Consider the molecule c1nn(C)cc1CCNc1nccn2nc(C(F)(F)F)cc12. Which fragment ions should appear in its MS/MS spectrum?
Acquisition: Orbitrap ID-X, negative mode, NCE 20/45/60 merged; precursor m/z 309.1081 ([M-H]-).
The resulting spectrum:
201.0392/166 C7H4F3N4-|309.1077/1000 C13H12F3N6-
